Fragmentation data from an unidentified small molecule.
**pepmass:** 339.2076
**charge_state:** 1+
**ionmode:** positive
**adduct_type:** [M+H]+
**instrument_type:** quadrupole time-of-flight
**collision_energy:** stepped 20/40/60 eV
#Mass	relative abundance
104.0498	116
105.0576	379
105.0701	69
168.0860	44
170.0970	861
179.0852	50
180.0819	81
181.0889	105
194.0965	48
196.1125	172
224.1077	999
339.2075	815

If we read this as [M+H]+, the neutral should be 339.2076 - 1.0073 = 338.2003 Da.
Of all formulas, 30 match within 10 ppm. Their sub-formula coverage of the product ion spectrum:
C12H28FN6O2P +2.3 ppm, 86%
C21H26N2O2 +2.6 ppm, 98%
C11H24F2N8O2 +3.8 ppm, 86%
C14H23FN8O +7.2 ppm, 89%
C16H24F2N6 -8.1 ppm, 54%
Record: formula C21H26N2O2; mass accuracy +2.6 ppm; RDBE 10; chosen by fragment support.
Fragment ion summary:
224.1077 C15H14NO+, loss of C6H13NO
196.1125 C14H14N+, loss of C7H13NO2
170.0970 C12H12N+, loss of C9H15NO2
105.0576 C7H7N+, loss of C14H20NO2
104.0498 C7H6N+, loss of C14H21NO2
Annotated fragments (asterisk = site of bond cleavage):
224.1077 *C(=O)c1cccc(NCCc2ccccc2)c1
196.1125 *c1cccc(NCCc2ccccc2)c1
105.0576 *CNc1cccc(*)c1
104.0498 *CNc1cccc(*)c1
This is (1-{3-[(2-phenylethyl)amino]benzoyl}piperidin-3-yl)methanol (C21H26N2O2): O=C(c1cccc(NCCc2ccccc2)c1)N1CCCC(CO)C1
